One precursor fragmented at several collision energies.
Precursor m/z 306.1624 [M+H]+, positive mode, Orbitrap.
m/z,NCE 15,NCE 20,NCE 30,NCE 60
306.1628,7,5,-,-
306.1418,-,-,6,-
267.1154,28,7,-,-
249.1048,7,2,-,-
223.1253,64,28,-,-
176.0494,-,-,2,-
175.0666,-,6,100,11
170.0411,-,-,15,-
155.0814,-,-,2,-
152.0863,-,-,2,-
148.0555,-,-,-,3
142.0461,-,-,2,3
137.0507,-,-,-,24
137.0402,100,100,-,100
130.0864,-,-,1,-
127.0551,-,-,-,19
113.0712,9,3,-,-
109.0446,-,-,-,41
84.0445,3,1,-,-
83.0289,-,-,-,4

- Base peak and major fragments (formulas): 223.1253 C12H16FN2O+, 175.0666 C10H8FN2+, 137.0402 C8H6FO+, 109.0446 C7H6F+
- Neutral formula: C16H20FN3O2
- Structure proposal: Cc1ccc(C(=O)N2CCN(C(=O)NC3CC3)CC2)cc1F
- Which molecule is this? N-cyclopropyl-4-(3-fluoro-4-methylbenzoyl)piperazine-1-carboxamide
